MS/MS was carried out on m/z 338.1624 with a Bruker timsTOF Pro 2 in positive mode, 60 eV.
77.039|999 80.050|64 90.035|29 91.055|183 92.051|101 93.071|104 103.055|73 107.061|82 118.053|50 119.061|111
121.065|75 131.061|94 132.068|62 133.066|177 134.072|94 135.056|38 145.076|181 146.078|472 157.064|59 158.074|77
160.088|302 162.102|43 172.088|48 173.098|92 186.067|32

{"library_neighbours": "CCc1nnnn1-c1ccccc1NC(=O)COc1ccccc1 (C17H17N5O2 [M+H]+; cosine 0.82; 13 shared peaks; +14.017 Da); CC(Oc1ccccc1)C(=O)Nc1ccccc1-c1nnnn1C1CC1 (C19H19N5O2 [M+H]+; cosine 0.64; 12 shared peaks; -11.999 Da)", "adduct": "[M+H]+", "formula": "C18H19N5O2", "groups": "amide; benzene ring", "smiles": "CCc1nnnn1-c1ccccc1NC(=O)C(C)Oc1ccccc1"}
